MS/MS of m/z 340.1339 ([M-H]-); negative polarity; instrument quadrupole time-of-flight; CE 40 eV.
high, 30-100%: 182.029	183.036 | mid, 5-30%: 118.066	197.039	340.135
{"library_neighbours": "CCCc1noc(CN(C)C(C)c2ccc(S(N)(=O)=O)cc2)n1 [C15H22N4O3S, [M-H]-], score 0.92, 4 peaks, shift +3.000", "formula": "C15H23N3O4S", "fragments": "197.039 C8H9N2O2S-, 183.036 C8H9NO2S-, 182.029 C8H8NO2S-", "smiles": "CC(c1ccc(S(N)(=O)=O)cc1)N(C)CC(=O)N1CCOCC1"}
